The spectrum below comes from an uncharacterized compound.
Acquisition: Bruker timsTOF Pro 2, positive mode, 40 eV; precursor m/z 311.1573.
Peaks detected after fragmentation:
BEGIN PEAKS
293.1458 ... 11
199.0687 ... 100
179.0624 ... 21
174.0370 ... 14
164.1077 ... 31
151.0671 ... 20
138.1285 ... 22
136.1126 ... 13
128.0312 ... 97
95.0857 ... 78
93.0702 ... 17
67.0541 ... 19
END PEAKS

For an [M+H]+ ion, the uncharged species has mass 311.1573 - 1.0073 = 310.1500 Da.
Note: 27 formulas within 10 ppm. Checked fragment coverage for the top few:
C9H20F2N8S +0.2 ppm, 88%
C11H18N8O3 -0.5 ppm, 96%
C11H26N4O2S2 +1.0 ppm, 82%
C16H20F2N2O2 +2.4 ppm, 100%
C19H19FN2O +6.1 ppm, 78%
Fragments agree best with C16H20F2N2O2, which has 7 rings plus double bonds and a +2.4 ppm error.
Fragment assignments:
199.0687 C9H9F2N2O+, loss of C7H12O
151.0671 C8H8FN2+, loss of C8H13FO2
138.1285 C9H16N+, loss of C7H5F2NO2
128.0312 C6H4F2N+, loss of C10H17NO2
95.0857 C7H11+, loss of C9H10F2N2O2
93.0702 C7H9+, loss of C9H12F2N2O2
67.0541 C5H7+, loss of C11H14F2N2O2
Fragment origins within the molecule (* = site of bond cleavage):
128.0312 *C(F)(F)c1ccccn1
95.0857 *CC1(*)CCCCC1
93.0702 *CC1(*)CCCCC1
67.0541 *CCCCC*
Structure: O=C(N1CCOC2(CCCCC2)C1)C(F)(F)c1ccccn1 (C16H20F2N2O2).
